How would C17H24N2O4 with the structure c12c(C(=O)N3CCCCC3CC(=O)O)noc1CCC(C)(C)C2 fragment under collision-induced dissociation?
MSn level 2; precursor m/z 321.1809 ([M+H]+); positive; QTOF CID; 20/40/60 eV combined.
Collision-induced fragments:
Mass: 261.161,321.182,233.166,303.171,150.092,178.088,84.081,216.140,179.085,93.069,218.107,91.055
intensity: 100,30,30,25,14,10,8,4,4,3,3,3
